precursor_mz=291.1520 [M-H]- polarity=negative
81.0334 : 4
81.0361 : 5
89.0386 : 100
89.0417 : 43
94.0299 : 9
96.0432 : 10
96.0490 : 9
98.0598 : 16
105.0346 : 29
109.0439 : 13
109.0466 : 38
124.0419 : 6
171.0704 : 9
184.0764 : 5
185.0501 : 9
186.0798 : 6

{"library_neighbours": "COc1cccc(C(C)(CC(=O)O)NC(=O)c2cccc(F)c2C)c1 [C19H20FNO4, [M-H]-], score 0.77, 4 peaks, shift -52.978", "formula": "C16H21FN2O2", "precursor_ion": "C16H20FN2O2-", "smiles": "CCC(NC(=O)C1CCCC(=O)N1)c1ccc(C)c(F)c1", "name": "(2R)-N-[(1R)-1-(3-fluoro-4-methylphenyl)propyl]-6-oxopiperidine-2-carboxamide", "instrument": "Bruker timsTOF Pro 2", "collision_energy": "60 eV", "ccs": "175.1"}
